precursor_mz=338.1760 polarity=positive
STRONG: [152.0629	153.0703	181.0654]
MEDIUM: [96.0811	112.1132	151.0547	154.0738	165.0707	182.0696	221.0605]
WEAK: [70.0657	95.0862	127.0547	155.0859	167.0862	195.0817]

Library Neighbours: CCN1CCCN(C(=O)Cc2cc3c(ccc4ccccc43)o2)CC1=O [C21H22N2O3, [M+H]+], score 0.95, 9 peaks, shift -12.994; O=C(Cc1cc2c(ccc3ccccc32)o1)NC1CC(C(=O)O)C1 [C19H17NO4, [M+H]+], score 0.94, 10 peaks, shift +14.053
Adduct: [M+H]+
Candidate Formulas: C21H23NO3 (+2.8 ppm), C15H25F2NO5 (-4.0 ppm), C10H23N7O6 (-6.7 ppm), C18H27NO3S (-7.2 ppm); 35 CHNOPSFCl formulas within 10 ppm
Formula: C21H23NO3
Smiles: CCC1(O)CCN(C(=O)Cc2cc3c(ccc4ccccc43)o2)CC1
Instrument: Bruker timsTOF Pro 2
Collision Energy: 60 eV
Ccs: 180.1
